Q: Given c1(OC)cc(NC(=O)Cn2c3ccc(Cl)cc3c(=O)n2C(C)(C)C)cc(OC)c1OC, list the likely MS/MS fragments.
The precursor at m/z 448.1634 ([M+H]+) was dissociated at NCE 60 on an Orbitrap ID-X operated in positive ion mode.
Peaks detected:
152.9977 130
153.0213 979 C7H6ClN2+
154.0054 391
168.0656 329 C8H10NO3+
169.0164 927 C7H6ClN2O+
178.0501 692 C9H8NO3+
181.0164 999 C8H6ClN2O+
193.0735 691
